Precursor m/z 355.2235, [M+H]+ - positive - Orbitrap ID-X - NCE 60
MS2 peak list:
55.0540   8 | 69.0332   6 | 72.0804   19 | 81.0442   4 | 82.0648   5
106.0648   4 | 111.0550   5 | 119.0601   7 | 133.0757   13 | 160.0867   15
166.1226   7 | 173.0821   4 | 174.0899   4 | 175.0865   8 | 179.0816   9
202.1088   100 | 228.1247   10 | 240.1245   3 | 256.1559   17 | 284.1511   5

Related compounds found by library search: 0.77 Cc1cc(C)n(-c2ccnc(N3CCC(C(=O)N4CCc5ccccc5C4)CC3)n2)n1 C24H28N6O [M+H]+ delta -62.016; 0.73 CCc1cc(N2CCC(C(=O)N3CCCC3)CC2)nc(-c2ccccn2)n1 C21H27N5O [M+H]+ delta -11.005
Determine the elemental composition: C19H26N6O
Which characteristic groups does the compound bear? amide; piperidine; pyrrolidine; pyrazole
Write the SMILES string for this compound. Cc1cc(C)n(-c2cncc(N3CCC(C(=O)N4CCCC4)CC3)n2)n1
